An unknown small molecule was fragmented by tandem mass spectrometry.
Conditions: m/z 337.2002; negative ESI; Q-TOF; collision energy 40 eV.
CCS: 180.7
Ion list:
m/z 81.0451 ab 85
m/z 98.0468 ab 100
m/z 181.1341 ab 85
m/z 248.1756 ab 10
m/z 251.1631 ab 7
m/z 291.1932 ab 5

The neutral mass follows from [M+HCOO]- as 337.2002 - 44.9982 = 292.2020 Da.
Candidate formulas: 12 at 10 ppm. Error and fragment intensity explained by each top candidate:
C11H25FN6O2 -1.0 ppm, 94%
C12H29N4O2P -2.8 ppm, 100%
C14H24N6O +2.9 ppm, 100%
C11H28N6OS -8.7 ppm, 93%
Candidate C14H24N6O preferred (+2.9 ppm, RDBE 6); candidates such as C12H29N4O2P achieve the same coverage only with more heteroatom kinds.
Main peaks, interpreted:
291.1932 C14H23N6O-, loss of formic acid from the adduct (CH2O2)
251.1631 C11H19N6O-, loss of C4H6O2
181.1341 C10H17N2O-, loss of C5H8N4O2
98.0468 C2H4N5-, loss of C13H21NO3
Structural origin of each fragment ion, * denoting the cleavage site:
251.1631 *n1nnnc1CNC(=O)NCC1(CC)CCCC1
181.1341 *CNC(=O)NCC1(CC)CCCC1
98.0468 *NCc1nnnn1*
Confirmed: CCC1(CNC(=O)NCc2nnnn2C2CC2)CCCC1 (C14H24N6O).
